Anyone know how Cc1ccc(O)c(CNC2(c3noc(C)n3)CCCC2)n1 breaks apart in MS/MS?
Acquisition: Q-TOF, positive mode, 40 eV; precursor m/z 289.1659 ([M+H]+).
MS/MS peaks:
{{84.0813, 19}(C5H10N+)  {94.0657, 25}(C6H8N+)  {109.0764, 17}(C6H9N2+)  {122.0604, 100}(C7H8NO+)  {151.0867, 10}(C8H11N2O+)}
